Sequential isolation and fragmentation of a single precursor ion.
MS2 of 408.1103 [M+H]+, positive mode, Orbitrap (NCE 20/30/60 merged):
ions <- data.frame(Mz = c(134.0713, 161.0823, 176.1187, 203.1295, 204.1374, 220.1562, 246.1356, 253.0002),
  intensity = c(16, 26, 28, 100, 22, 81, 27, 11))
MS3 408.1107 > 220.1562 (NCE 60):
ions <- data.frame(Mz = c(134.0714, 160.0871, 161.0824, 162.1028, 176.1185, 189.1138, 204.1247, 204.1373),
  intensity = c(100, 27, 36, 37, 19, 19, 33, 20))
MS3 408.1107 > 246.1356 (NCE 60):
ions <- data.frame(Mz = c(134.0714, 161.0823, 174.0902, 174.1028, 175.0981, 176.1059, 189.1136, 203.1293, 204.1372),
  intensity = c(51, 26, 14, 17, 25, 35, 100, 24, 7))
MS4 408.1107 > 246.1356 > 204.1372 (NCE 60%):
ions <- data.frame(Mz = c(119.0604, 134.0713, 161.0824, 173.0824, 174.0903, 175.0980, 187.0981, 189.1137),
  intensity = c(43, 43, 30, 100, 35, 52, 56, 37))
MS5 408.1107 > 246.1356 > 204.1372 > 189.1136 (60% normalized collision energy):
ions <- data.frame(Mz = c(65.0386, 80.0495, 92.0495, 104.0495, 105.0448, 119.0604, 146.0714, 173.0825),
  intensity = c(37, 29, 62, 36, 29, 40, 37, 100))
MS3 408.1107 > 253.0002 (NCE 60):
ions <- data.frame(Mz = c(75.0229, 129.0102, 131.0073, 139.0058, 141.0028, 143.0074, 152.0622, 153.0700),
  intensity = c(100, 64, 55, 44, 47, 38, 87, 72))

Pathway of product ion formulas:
C17H20Cl2N7O+ -(C6H2Cl2N2O)-> C11H18N5+
C17H20Cl2N7O+ -(C5H4Cl2N2)-> C12H16N5O+ -(CNO)-> C11H16N4+ -(CH3)-> C10H13N4+
Formula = C17H19Cl2N7O
Smiles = Cc1nn(C)c2nc(NNC(=O)Nc3cc(Cl)nc(Cl)c3)cc(C(C)C)c12
